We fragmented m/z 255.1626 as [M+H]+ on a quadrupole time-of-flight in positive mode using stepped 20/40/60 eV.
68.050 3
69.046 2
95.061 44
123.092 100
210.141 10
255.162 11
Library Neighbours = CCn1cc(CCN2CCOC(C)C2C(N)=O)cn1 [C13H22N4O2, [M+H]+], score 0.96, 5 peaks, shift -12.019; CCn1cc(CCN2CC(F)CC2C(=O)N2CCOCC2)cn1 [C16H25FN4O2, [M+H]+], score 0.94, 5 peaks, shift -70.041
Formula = C12H19FN4O
Fragments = 210.141 C11H17FN3+, 95.061 C5H7N2+, 68.050 C4H6N+
Neutral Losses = CH3NO (formamide (or NH3 + CO)) to 210.141
Smiles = n1(CC)cc(CCN2CC(F)CC2C(N)=O)cn1
